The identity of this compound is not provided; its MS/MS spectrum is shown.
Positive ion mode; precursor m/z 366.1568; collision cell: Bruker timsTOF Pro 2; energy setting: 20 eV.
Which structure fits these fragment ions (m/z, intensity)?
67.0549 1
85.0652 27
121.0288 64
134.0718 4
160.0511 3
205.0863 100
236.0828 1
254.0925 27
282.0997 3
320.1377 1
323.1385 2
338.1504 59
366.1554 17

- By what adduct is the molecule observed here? [M+H]+
- What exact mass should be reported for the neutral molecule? 365.1488
- Label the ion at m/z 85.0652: C5H9O+
- Which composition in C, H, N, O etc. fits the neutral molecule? C19H19N5O3
- Structure, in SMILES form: O=C(Nc1cccc(-n2cnnn2)c1)c1ccc(OCC2CCCO2)cc1
- Proper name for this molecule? 4-[(oxolan-2-yl)methoxy]-N-[3-(1H-1,2,3,4-tetrazol-1-yl)phenyl]benzamide
